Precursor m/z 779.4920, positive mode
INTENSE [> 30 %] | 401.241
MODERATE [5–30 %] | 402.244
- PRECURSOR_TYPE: [2M+Na]+
- Predicted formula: C21H34N2O4
- Main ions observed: 401.241 C21H34N2NaO4+
- Which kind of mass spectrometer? Bruker timsTOF Pro 2
- Which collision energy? 40 eV
- CCS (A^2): 276.0
